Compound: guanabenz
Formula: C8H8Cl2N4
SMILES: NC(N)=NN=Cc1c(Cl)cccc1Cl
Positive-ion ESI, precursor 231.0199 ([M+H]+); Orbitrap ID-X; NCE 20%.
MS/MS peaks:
major, > 30 %: 213.9932 [C8H6Cl2N3+]; 231.0198 [C8H9Cl2N4+]
moderate, 5–30 %: 85.0507 [C2H5N4+]; 171.9715 [C7H4Cl2N+]
minor, ≤ 5 %: 58.0398 [CH4N3+]; 188.9979
